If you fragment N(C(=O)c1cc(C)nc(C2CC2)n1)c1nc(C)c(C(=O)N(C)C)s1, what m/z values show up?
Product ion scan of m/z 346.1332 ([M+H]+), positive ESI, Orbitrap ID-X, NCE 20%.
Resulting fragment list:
> 346.1329 100 (C16H20N5O2S+)
> 301.0753 9 (C14H13N4O2S+)
> 72.0439 8 (C3H6NO+)
> 70.0646 6
> 250.0738 4
> 135.0910 3 (C8H11N2+)
> 97.0647 2
> 69.0694 2
